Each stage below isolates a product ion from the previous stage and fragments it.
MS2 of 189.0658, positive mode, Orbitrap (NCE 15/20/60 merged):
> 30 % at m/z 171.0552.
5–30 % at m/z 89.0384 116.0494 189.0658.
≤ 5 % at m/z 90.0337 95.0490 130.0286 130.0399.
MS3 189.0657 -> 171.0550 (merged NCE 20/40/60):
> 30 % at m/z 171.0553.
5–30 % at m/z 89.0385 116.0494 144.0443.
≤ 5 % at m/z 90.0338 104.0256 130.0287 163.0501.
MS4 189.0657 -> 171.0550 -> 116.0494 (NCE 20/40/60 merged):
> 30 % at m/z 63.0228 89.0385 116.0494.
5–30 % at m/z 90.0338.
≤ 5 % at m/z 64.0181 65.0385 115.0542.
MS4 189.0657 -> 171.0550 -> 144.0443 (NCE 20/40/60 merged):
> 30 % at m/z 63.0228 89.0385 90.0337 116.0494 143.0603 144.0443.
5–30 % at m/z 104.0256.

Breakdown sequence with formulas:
C10H9N2O2+ -(H2O)-> C10H7N2O+ -(C2HNO)-> C8H6N+
C10H9N2O2+ -(H2O)-> C10H7N2O+ -(CHN)-> C9H6NO+
ADDUCT: [M+H]+
FORMULA: C10H8N2O2
NAME: 2-(1H-pyrazol-1-yl)benzoic acid
SMILES: O=C(O)c1ccccc1-n1cccn1
